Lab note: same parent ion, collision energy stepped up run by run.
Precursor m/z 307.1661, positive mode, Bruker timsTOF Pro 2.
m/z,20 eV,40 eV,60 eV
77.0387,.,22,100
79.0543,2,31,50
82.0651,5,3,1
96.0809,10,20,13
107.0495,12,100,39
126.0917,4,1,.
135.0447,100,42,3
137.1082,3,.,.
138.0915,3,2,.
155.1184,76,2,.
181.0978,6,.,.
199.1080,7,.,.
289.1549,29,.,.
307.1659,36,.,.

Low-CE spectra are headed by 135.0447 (C8H7O2+); high-CE spectra are headed by 77.0387 (C6H5+).
- Adduct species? [M+H]+
- What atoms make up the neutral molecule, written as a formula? C16H22N2O4
- Give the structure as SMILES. CNC(=O)CC1(O)CCCN(C(=O)c2ccoc2C2CC2)C1
